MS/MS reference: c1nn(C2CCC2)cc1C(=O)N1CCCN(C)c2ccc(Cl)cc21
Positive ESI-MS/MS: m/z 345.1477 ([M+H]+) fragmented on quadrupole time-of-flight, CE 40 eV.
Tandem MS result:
95.0247	44	C4H3N2O+
149.0715	100	C8H9N2O+
182.0617	2
195.0327	2	C9H8ClN2O+
197.0847	10	C10H14ClN2+
